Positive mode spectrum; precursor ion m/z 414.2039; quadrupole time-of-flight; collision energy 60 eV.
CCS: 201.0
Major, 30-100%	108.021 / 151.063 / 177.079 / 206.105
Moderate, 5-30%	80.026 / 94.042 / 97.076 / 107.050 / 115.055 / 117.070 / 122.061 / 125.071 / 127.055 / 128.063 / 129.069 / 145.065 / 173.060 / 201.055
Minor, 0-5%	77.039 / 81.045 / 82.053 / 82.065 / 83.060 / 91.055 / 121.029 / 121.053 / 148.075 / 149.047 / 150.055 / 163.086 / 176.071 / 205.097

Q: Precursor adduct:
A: [M+H]+
Q: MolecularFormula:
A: C22H27N3O5
Q: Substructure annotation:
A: amide, tertiary amine, benzene ring, piperazine, morpholine, furan
Q: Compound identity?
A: 1-(morpholin-4-yl)-2-{4-[5-(phenoxymethyl)furan-2-carbonyl]piperazin-1-yl}ethan-1-one
Q: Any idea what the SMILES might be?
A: C(=O)(CN1CCN(C(=O)c2ccc(COc3ccccc3)o2)CC1)N1CCOCC1
